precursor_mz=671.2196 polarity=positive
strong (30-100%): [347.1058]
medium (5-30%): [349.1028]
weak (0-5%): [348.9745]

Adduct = [2M+Na]+
Neutral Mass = 324.1153
Formula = C15H18ClFN4O
Precursor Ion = C30H36Cl2F2N8NaO2+
Instrument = Bruker timsTOF Pro 2
Collision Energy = 60 eV
Ccs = 244.3
